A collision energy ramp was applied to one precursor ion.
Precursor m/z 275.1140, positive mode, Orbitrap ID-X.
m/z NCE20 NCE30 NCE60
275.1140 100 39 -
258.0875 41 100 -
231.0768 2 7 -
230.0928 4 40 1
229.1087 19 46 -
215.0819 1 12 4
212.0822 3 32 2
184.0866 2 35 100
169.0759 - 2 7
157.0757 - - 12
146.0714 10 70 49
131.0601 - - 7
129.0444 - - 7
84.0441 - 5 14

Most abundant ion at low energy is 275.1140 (C13H15N4O3+); at high energy it is 184.0866 (C11H10N3+).
Adduct: [M+H]+
Formula: C13H14N4O3
Smiles: NC(=O)CCC(Nc1ncnc2ccccc12)C(=O)O
